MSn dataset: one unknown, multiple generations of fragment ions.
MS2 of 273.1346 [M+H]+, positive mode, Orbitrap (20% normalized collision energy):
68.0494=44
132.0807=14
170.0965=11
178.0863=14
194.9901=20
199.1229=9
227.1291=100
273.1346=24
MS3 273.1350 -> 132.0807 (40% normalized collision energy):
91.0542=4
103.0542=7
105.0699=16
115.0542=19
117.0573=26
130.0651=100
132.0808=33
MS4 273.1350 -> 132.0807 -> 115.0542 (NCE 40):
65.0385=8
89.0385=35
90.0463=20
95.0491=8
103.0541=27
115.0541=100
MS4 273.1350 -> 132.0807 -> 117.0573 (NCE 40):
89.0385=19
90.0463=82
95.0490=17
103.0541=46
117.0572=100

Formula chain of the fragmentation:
C14H17N4O2+ -(C5H7N3O2)-> C9H10N+ -(H3N)-> C9H7+
C14H17N4O2+ -(C5H7N3O2)-> C9H10N+ -(CH3)-> C8H7N+
{"formula": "C14H16N4O2", "smiles": "Cn1cc(CN2Cc3ccccc3CC2C(=O)O)nn1"}
